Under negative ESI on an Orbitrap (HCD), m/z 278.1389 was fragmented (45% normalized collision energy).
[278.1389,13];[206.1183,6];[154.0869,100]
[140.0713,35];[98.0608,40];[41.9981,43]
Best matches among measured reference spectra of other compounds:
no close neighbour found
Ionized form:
[M-H]-
What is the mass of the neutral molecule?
279.1471
What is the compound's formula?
C15H21NO4
Determine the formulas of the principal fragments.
206.1183 C12H16NO2-, 154.0869 C8H12NO2-, 140.0713 C7H10NO2-, 98.0608 C5H8NO-, 41.9981 CNO-
Key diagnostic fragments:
41.9981 = cyanate
Structure, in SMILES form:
O=C(NC1CC=CCC1C(=O)O)C1CCC2CC1CO2
